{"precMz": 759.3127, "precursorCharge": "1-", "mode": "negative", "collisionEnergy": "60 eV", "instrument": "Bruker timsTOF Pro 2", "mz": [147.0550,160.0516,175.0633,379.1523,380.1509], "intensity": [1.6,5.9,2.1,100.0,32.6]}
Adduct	[2M-H]-
Formula	C19H20N6O3
Precursor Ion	C38H39N12O6-
Groups	amide; pyridine; pyrazole
Smiles	Cc1c(C(=O)NCc2ccc(OCC3CC3)nc2)cnn1-c1ccc(=O)[nH]n1
